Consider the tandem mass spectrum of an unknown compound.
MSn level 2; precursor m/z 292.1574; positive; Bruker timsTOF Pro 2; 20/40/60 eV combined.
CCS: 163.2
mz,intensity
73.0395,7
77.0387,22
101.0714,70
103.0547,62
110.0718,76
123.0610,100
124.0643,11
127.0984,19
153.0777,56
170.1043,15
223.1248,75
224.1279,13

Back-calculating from [M+H]+, 292.1574 - 1.0073 yields a neutral mass of 291.1501 Da.
There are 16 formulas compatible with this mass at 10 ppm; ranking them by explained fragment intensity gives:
C14H18FN5O +2.0 ppm, 94%
C11H19F2N5O2 -1.9 ppm, 85%
C11H22FN5OS -9.6 ppm, 68%
C12H23FN3O2P -3.7 ppm, 51%
In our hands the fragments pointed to C14H18FN5O: +2.0 ppm, RDBE 8.
My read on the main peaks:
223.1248 C12H16FN2O+, loss of C2H3N3
170.1043 C6H12N5O+, loss of C8H7F
153.0777 C6H9N4O+, loss of C8H10FN
127.0984 C5H11N4+, loss of C9H8FNO
123.0610 C8H8F+, loss of C6H11N5O
110.0718 C5H8N3+, loss of C9H11FN2O
103.0547 C8H7+, loss of C6H12FN5O
101.0714 C4H9N2O+, loss of C10H10FN3
77.0387 C6H5+, loss of C8H14FN5O; phenyl
Substructures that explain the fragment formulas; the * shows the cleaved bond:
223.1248 *CCCNC(=O)NC(C)c1ccccc1F
170.1043 *NC(=O)NCCCn1cncn1
153.0777 *C(=O)NCCCn1cncn1
127.0984 *NCCCn1cncn1
Annotation: CC(NC(=O)NCCCn1cncn1)c1ccccc1F, C14H18FN5O
